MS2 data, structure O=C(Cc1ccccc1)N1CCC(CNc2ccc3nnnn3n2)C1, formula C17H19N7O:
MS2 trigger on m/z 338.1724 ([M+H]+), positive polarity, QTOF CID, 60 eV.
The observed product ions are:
70.0654  11 / 77.0387  11 / 79.0541  8 / 82.0657  14 / 91.0545  100 / 95.0604  10
CCS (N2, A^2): 175.8
